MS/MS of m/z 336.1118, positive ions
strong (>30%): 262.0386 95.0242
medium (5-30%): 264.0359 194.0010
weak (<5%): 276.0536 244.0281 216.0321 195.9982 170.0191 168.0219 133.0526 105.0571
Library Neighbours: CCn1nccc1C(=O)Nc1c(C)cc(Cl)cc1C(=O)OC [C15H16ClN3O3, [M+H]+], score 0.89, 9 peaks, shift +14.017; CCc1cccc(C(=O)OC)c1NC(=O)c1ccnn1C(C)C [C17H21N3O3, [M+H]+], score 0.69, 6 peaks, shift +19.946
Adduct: [M+H]+
Formula: C16H18ClN3O3
Smiles: COC(=O)c1cc(Cl)cc(C)c1NC(=O)c1ccnn1C(C)C
Instrument: Bruker timsTOF Pro 2
Collision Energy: 40 eV
Ccs: 181.0
